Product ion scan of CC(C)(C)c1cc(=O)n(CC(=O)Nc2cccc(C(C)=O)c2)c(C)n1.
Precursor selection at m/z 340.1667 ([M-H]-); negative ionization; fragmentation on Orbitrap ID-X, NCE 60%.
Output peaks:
+ (<5%) at m/z 177.1027; 189.0663; 164.0948.
++ (5-30%) at m/z 165.1027; 134.0606; 179.1183; 190.0740.
+++ (>30%) at m/z 205.0975.
